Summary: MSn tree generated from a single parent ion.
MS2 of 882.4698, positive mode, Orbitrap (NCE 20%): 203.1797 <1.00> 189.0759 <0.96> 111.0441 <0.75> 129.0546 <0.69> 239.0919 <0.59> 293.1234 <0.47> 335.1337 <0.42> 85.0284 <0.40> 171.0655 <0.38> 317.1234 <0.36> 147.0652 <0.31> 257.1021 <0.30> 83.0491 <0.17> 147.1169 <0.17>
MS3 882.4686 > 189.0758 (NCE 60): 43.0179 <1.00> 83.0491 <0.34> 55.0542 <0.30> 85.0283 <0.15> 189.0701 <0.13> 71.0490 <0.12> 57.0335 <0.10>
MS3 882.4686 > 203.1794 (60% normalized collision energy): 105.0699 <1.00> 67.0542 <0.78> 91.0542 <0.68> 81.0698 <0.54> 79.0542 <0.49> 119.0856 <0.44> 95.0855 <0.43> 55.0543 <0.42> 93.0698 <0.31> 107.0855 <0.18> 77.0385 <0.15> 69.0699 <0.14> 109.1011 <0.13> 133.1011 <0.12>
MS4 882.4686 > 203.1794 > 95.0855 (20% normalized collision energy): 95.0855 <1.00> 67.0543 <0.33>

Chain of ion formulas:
C41H72NO19+ -(C33H59NO14)-> C8H13O5+
C41H72NO19+ -(C26H49NO19)-> C15H23+ -(C8H12)-> C7H11+
Question: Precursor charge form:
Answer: [M+NH4]+
Question: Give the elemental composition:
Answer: C41H68O19
Question: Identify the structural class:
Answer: Lipids and lipid-like molecules > Prenol lipids > Terpene glycosides
Question: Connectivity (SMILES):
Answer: O(C1OC(C)C(OC2OC(C)C(OC3OC(C)C(OC(C)=O)C(O)C3O)C(O)C2O)C(O)C1O)C1C(C)OC(OCC(C)=CCCC(C)=CCCC(C)(O)C=C)C(O)C1O
